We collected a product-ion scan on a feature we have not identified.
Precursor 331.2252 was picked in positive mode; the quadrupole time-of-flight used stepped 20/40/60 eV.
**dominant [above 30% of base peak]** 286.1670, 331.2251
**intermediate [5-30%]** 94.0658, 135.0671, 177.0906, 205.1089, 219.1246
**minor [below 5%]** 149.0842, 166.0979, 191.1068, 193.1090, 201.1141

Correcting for [M+H]+, the parent compound comes out at 331.2252 - 1.0073 = 330.2179 Da.
At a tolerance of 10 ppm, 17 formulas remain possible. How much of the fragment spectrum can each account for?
C9H28ClFN10 +2.5 ppm, 63%
C17H26N6O +3.4 ppm, 91%
C17H34N2S2 +4.8 ppm, 77%
With C17H26N6O, the peak at m/z 135.0671 becomes C6H7N4+; with C17H34N2S2 it stays unassigned.
The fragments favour C17H26N6O (+3.4 ppm; RDBE 8).
Reading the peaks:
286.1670 C15H20N5O+, loss of dimethylamine or ethylamine (C2H7N)
219.1246 C11H15N4O+, loss of C6H12N2
205.1089 C10H13N4O+, loss of C7H14N2
135.0671 C6H7N4+, loss of C11H20N2O
94.0658 C6H8N+, loss of C11H19N5O
Give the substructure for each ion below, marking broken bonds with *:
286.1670 *CC1CC(O)CN1c1cc(NCCn2cccc2)ncn1
219.1246 *c1cc(N2CC(O)CC2CN(C)C)ncn1
94.0658 *CCn1cccc1
Compound: CN(C)CC1CC(O)CN1c1cc(NCCn2cccc2)ncn1; Formula: C17H26N6O
